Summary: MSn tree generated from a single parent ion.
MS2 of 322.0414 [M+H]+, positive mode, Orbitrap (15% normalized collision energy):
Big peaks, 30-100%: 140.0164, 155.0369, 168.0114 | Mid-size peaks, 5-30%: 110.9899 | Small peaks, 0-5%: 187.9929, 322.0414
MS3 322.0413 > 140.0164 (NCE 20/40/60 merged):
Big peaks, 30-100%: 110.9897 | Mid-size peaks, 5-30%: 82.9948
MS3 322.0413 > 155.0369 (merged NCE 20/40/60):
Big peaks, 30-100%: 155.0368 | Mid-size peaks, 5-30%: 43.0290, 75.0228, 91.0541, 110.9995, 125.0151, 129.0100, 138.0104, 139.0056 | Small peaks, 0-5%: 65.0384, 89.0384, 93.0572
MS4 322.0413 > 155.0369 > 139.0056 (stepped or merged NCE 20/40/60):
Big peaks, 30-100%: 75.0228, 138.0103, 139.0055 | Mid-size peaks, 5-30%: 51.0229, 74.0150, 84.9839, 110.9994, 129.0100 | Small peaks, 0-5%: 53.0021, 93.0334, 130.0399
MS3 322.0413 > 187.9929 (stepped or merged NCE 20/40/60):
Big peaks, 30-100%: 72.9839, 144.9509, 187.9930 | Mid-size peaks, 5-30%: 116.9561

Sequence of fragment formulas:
C14H13ClN3O2S+ -(C8H7ClN2O)-> C6H6NOS+
C14H13ClN3O2S+ -(C7H5NO2S)-> C7H8ClN2+ -(CH4)-> C6H4ClN2+
Formula	C14H12ClN3O2S
Smiles	c1(Cl)cccc(C=NNC(=O)CNC(=O)c2cccs2)c1
